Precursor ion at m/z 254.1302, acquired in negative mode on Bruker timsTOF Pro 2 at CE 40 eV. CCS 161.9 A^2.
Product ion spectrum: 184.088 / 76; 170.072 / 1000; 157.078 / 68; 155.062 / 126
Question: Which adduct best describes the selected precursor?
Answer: [M-H]-
Question: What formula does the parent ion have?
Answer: C15H16N3O-
Question: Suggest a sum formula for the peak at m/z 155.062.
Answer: C10H7N2-
Question: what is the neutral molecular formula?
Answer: C15H17N3O
Question: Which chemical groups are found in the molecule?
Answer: alcohol, aniline nitrogen, benzene ring, pyrimidine
Question: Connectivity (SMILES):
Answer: OC1(CNc2ccnc(-c3ccccc3)n2)CCC1
